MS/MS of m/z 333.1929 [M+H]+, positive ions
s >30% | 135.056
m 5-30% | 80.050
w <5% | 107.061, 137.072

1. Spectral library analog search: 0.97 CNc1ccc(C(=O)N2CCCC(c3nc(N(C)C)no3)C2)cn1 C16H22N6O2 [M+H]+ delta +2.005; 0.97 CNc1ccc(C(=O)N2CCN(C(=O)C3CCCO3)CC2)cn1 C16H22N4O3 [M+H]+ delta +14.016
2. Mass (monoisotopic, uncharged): 332.1848
3. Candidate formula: C17H24N4O3
4. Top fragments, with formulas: 135.056 C7H7N2O+; 107.061 C6H7N2+; 80.050 C5H6N+
5. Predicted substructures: amide; pyridine; piperidine
6. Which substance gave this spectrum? (2R,5S)-5-{1-[6-(methylamino)pyridine-3-carbonyl]piperidin-4-yl}oxolane-2-carboxamide
7. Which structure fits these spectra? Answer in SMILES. CNc1ccc(C(=O)N2CCC(C3CCC(C(N)=O)O3)CC2)cn1
8. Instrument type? Bruker timsTOF Pro 2
9. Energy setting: 40 eV
10. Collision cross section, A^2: 176.9
